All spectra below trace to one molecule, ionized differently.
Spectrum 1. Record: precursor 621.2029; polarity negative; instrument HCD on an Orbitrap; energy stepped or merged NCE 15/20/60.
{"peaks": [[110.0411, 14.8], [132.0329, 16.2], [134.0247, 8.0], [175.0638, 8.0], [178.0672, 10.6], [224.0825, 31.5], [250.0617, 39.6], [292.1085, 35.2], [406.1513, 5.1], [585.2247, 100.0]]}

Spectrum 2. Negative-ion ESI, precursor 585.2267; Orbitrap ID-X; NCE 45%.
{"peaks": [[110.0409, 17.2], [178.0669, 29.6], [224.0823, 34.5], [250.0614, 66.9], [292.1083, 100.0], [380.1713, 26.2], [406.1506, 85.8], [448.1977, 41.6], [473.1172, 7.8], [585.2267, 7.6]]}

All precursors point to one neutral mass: 586.2335 from 621.2029 as [M+Cl]-, 586.2340 from 585.2267 as [M-H]-.
Suggest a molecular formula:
C31H31FN6O5
Write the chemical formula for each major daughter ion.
from the [M+Cl]- precursor, 585.2247 C31H30FN6O5-, 224.0825 C13H10N3O-, 178.0672 C10H9FNO-, 134.0247 C7H4NO2-, 110.0411 C6H5FN-
Can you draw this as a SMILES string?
Fc1ccc(NC(=O)C2(C(=O)Nc3ccc(Oc4ccnc5[nH]c(C(=O)NCCN6CCOCC6)cc45)cc3)CC2)cc1
Q: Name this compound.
Tyrosine kinase inhibitor
